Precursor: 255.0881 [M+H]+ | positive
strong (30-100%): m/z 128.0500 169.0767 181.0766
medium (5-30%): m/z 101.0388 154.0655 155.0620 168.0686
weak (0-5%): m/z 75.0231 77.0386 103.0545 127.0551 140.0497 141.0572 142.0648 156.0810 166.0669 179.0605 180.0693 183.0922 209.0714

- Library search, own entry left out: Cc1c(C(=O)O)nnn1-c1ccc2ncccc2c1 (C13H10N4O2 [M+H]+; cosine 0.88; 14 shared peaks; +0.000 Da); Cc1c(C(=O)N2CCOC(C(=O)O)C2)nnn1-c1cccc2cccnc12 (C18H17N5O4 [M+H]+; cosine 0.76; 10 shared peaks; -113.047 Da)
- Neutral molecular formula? C13H10N4O2
- Which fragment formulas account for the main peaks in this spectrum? 128.0500 C9H6N+
- What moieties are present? carboxylic acid, benzene ring, pyridine
- What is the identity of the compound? 5-methyl-1-(quinolin-8-yl)-1H-1,2,3-triazole-4-carboxylic acid
- Give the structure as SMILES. Cc1c(C(=O)O)nnn1-c1cccc2cccnc12
- MS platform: Bruker timsTOF Pro 2
- CE: 40 eV
- Collision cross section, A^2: 153.9
